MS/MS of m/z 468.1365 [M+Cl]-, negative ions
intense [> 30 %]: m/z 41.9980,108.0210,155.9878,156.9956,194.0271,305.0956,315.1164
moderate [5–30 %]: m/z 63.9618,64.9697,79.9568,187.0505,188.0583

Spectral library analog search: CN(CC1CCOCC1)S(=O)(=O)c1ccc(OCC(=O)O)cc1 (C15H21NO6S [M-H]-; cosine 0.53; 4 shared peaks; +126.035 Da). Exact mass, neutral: 433.1671. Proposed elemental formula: C21H27N3O5S. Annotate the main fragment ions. 79.9568 O3S-, 64.9697 HO2S-, 63.9618 O2S-, 41.9980 CNO-. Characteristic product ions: 41.9980 = cyanate. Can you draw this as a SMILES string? COc1ccc(-c2c(C)noc2NC(C)=O)cc1S(=O)(=O)NCCC1=CCCCC1. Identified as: N-[4-(3-{[2-(CYCLOHEX-1-EN-1-YL)ETHYL]SULFAMOYL}-4-METHOXYPHENYL)-3-METHYL-1,2-OXAZOL-5-YL]ACETAMIDE. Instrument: Orbitrap ID-X. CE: NCE 60.
